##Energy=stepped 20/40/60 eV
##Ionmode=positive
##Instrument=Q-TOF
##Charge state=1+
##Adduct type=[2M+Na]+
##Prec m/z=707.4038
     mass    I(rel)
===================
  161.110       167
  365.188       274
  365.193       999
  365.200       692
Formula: C19H26N4O2
The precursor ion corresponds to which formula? C38H52N8NaO4+
2D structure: CN(C(=O)c1cc(C(C)(C)C)on1)C1CCN(c2ccccn2)CC1
